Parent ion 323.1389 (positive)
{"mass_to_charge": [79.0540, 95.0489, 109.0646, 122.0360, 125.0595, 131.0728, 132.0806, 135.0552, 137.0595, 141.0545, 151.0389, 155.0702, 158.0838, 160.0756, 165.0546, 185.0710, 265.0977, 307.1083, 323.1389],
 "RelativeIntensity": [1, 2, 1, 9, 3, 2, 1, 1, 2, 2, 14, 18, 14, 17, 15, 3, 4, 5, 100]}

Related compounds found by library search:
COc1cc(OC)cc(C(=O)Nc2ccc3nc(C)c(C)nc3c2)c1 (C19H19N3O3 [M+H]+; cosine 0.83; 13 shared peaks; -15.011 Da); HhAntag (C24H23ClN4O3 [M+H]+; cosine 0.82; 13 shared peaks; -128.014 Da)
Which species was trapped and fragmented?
[M+H]+
Top-ranked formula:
C19H18N2O3
Which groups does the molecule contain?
amide, methoxy, benzene ring, pyridine
Inferred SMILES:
COc1cc(OC)cc(C(=O)Nc2cccc3nc(C)ccc23)c1
Instrument:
Orbitrap ID-X
Collision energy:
stepped or merged NCE 20/60
